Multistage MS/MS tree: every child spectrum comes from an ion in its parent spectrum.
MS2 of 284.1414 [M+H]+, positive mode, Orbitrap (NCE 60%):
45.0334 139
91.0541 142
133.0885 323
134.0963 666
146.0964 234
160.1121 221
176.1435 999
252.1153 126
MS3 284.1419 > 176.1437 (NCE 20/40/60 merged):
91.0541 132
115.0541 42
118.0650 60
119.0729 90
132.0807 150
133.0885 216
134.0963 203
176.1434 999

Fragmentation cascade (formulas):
C15H23ClNO2+ -(C3H5ClO2)-> C12H18N+
Give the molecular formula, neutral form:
C15H22ClNO2
What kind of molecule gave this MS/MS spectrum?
Anilides
SMILES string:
CCc1cccc(C)c1N(C(=O)CCl)C(C)COC
Molecule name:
Metolachlor
